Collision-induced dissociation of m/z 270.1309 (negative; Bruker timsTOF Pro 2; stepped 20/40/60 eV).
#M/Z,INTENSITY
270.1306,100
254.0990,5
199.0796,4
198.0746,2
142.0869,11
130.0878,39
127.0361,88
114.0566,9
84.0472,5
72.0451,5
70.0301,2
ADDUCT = [M-H]-
NEUTRAL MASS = 271.1384
FORMULA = C14H19F2NO2
PRECURSOR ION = C14H18F2NO2-
SMILES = CC(C)(O)CNC(=O)CCCc1ccc(F)c(F)c1
